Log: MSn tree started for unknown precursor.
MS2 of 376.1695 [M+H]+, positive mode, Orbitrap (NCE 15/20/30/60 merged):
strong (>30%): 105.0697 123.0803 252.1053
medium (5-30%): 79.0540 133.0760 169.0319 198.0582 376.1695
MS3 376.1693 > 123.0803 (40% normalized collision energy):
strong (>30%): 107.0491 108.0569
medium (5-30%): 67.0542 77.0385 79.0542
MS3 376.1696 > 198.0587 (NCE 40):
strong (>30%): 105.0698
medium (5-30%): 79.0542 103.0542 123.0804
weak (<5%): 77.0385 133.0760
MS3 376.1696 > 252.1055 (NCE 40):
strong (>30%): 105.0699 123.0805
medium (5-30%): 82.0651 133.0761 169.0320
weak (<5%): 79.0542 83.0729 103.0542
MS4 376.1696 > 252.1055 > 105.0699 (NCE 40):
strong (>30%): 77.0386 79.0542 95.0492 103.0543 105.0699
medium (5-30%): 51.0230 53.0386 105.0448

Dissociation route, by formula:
C19H26N3O3S+ -(C10H14N2O)-> C9H12NO2S+
C19H26N3O3S+ -(C6H8N2O)-> C13H18NO2S+ -(C5H9NO2S)-> C8H9+
{"formula": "C19H25N3O3S", "smiles": "O(c1cc(C)nc(C)n1)C1CCCN(S(=O)(=O)c2cc(C)ccc2C)C1"}
